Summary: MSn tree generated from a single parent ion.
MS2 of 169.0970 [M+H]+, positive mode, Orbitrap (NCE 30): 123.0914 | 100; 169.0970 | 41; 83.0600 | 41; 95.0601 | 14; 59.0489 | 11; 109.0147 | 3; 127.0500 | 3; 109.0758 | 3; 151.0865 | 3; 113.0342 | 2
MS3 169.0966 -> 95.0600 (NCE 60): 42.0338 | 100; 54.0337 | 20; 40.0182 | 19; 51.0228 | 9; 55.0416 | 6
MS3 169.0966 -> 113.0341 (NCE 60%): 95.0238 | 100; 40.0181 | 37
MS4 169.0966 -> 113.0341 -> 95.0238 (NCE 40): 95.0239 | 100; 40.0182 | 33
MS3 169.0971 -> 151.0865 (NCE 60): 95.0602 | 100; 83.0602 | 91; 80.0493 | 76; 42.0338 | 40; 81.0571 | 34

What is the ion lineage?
C8H13N2O2+ -(C3H6O2)-> C5H7N2+
C8H13N2O2+ -(C4H8)-> C4H5N2O2+ -(H2O)-> C4H3N2O+
C8H13N2O2+ -(H2O)-> C8H11N2O+
1. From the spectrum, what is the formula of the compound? C8H12N2O2
2. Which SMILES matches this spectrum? Cn1cc(C(C)(C)C(=O)O)cn1
